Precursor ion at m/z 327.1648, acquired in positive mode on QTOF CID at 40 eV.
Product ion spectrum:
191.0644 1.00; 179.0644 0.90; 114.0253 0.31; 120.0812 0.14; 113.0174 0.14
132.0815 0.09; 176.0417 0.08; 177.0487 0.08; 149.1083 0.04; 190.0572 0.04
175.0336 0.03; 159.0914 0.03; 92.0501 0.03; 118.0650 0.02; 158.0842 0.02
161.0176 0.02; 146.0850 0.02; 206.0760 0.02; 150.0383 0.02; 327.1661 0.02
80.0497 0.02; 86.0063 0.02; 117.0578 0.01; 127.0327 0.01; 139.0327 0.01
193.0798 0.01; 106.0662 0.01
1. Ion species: [M+H]+
2. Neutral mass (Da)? 326.1565
3. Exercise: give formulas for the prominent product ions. 191.0644 C10H11N2S+; 179.0644 C9H11N2S+; 120.0812 C8H10N+
4. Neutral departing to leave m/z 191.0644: C8H12N2
5. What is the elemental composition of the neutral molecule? C18H22N4S
6. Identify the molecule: ({3-cyclopropyl-6-methylimidazo[2,1-b][1,3]thiazol-5-yl}methyl)[1-(pyridin-4-yl)propyl]amine
7. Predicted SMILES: CCC(NCc1c(C)nc2scc(C3CC3)n12)c1ccncc1
